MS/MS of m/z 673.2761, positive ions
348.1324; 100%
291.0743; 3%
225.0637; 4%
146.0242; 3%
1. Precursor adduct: [2M+Na]+
2. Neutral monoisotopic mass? 325.1426
3. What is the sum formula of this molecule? C18H19N3O3
4. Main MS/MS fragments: 348.1324 C18H19N3NaO3+, 291.0743 C15H12N2NaO3+, 225.0637 C11H10N2NaO2+
5. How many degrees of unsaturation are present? 11
6. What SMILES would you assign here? O=C(NC1CC1)c1ccccc1NC(=O)c1noc2c1CCCC2
7. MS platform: Bruker timsTOF Pro 2
8. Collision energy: 20/40/60 eV combined
9. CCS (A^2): 249.5
